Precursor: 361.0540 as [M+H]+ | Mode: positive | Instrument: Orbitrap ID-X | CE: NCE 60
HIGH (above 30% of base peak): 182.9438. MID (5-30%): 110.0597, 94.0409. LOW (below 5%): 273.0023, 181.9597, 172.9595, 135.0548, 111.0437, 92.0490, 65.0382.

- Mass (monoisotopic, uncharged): 360.0473
- formula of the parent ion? C17H18BrN2O2+
- Top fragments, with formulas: 182.9438 C7H4BrO+; 92.0490 C6H6N+
- Composition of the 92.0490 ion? C6H6N+
- What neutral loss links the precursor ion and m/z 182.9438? C10H14N2O
- Molecular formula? C17H17BrN2O2
- Double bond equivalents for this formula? 10
- Based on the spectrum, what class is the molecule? Benzenoids > Benzene and substituted derivatives > Anilides
- Functional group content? amide; benzene ring; aryl bromide
- Give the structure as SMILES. CCCC(=O)Nc1cccc(NC(=O)c2ccccc2Br)c1
